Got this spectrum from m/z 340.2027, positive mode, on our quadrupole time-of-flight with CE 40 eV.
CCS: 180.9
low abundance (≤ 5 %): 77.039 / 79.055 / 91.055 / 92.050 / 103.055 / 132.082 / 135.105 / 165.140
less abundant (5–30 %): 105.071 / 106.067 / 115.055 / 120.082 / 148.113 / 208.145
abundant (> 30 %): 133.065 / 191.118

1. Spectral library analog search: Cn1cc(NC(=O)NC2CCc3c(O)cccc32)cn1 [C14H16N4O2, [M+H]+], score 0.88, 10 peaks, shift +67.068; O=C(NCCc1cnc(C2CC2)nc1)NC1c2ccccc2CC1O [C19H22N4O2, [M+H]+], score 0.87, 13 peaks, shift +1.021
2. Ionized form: [M+H]+
3. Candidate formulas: C20H25N3O2 (+2.2 ppm), C12H29N5O4S (+4.1 ppm), C17H29N3O2S (-7.7 ppm); 29 CHNOPSFCl formulas within 10 ppm
4. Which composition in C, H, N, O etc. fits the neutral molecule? C20H25N3O2
5. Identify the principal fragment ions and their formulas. 191.118 C11H15N2O+; 133.065 C9H9O+; 105.071 C8H9+
6. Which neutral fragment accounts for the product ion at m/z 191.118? C9H11NO
7. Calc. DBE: 10
8. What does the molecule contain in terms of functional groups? alcohol; urea; benzene ring; pyridine
9. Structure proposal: CC(C)C(CNC(=O)NC1c2ccccc2CC1O)c1cccnc1
